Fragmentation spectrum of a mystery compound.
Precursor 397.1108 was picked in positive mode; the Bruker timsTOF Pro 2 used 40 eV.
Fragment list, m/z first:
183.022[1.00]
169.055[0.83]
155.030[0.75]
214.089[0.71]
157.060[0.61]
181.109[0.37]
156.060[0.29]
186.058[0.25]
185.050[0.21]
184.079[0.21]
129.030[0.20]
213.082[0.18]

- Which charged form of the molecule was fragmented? [M+H]+
- What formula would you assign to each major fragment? 185.050 C6H9N4OS+; 181.109 C8H13N4O+
- Assignment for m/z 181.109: C8H13N4O+
- Single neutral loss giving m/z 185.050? C11H13ClO2
- Neutral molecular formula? C17H21ClN4O3S
- Suggested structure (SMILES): n1nc(SCc2ccc(C(=O)OC)c(Cl)c2)n(CC)c1N1CCOCC1
